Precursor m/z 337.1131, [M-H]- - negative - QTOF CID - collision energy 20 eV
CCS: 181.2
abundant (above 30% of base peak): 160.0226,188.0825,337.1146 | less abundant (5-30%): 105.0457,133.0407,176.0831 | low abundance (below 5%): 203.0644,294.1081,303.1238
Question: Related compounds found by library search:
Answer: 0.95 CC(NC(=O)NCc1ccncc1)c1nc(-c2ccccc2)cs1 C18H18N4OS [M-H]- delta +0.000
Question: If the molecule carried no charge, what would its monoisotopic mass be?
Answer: 338.1201
Question: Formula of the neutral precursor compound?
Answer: C18H18N4OS
Question: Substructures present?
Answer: urea, benzene ring, pyridine, thiazole
Question: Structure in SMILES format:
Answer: c1ccccc1-c1csc(C(C)NC(=O)NCc2cccnc2)n1
